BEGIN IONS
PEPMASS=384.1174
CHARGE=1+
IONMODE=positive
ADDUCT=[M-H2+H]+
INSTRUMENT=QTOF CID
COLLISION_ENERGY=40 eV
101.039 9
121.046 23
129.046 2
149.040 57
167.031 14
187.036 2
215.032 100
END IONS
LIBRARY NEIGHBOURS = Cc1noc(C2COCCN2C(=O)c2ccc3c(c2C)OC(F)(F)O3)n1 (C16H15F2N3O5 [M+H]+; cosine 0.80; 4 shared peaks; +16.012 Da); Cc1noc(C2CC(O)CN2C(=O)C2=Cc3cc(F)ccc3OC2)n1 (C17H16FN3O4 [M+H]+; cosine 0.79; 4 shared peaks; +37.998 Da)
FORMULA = C17H18F3N3O4
PRECURSOR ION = C17H17F3N3O4+
FRAGMENTS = 215.032 C10H6F3O2+
GROUPS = amide; benzene ring; morpholine; trifluoromethyl
SMILES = Cc1noc(C2COCCN2C(=O)CCc2ccccc2OC(F)(F)F)n1
